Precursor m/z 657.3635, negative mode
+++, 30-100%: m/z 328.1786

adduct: [2M-H]-
neutral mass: 329.1852
formula: C17H23N5O2
fragments: 328.1786 C17H22N5O2-
rdbe: 9
instrument: Bruker timsTOF Pro 2
collision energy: 20 eV
ccs: 251.2
